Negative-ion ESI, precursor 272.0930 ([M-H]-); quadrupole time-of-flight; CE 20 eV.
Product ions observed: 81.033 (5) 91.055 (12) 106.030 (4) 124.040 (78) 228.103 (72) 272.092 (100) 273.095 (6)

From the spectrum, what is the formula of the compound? C15H15NO4. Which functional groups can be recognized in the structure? carboxylic acid, amide, benzene ring, furan. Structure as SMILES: Cc1occc1C(=O)NCCc1cccc(C(=O)O)c1.
